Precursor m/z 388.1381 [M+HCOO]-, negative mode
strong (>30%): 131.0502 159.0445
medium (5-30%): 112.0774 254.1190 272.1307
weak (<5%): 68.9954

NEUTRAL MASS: 343.1395
FORMULA: C17H20F3NO3
FRAGMENTS: 254.1190 C16H16NO2-, 159.0445 C10H7O2-, 131.0502 C9H7O-, 112.0774 C6H10NO-, 68.9954 CF3-
RDBE: 7
SMILES: O=C(N1CCC(C(O)C(F)(F)F)CC1)C1(O)Cc2ccccc2C1
INSTRUMENT: Bruker timsTOF Pro 2
COLLISION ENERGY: 40 eV
CCS: 182.8
